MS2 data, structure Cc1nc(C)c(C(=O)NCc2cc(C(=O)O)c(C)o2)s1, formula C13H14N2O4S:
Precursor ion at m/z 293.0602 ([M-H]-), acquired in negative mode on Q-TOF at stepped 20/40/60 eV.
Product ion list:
intense (over 30%): [193.0197	208.0430]
moderate (5 to 30%): [136.0399	110.0600	249.0690	205.0803	293.0594	70.9945	108.0454]
faint (up to 5%): [194.0271	93.0333	112.0222	137.0230	160.0396	164.0169	148.0392	180.0476]
CCS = 192.0
